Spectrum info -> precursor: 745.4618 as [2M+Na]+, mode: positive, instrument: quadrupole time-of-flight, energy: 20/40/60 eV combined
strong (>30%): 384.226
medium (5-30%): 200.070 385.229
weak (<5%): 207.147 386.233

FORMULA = C20H31N3O3
SMILES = COCc1ccc(CNC(=O)N2CCC(CN3CCOCC3)CC2)cc1
